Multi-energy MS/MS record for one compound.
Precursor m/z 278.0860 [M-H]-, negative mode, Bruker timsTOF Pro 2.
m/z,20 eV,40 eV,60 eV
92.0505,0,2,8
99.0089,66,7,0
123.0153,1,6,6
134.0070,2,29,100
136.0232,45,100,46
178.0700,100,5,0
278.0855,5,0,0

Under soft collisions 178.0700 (C10H12NS-) leads; under hard collisions 134.0070 (C7H4NS-) leads.
Q: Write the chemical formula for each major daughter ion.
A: 178.0700 C10H12NS-, 136.0232 C7H6NS-, 134.0070 C7H4NS-, 99.0089 C4H3O3-
Q: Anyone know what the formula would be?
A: C14H17NO3S
Q: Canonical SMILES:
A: c12ccccc1SC(C)CCN2C(=O)CCC(=O)O
